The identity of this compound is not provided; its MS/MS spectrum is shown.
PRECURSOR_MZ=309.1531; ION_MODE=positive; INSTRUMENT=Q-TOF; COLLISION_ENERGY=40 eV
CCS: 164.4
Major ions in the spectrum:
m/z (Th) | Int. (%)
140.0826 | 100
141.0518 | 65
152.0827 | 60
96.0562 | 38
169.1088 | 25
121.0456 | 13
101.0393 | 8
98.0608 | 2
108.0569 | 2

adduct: [M+H]+
formula: C15H18F2N4O
smiles: CC(NCc1nnc2n1CCOCC2)c1ccc(F)cc1F
